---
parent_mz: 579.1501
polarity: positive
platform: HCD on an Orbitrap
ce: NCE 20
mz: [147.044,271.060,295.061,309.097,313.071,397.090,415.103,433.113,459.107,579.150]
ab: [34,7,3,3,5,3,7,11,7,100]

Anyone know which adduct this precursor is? [M+H]+. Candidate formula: C30H26O12. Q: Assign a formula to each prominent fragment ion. 459.107 C26H19O8+, 433.113 C21H21O10+, 415.103 C21H19O9+, 313.071 C17H13O6+, 309.097 C15H17O7+, 271.060 C15H11O5+, 147.044 C9H7O2+. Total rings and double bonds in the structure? 18. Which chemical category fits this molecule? Phenylpropanoids and polyketides / Flavonoids. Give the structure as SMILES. O=C(C=Cc1ccc(O)cc1)OC1C(c2c(O)cc(O)c3c(=O)cc(-c4ccc(O)cc4)oc23)OC(CO)C(O)C1O. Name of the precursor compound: Vitexin 2''-O-p-coumarate. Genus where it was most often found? Trigonella.
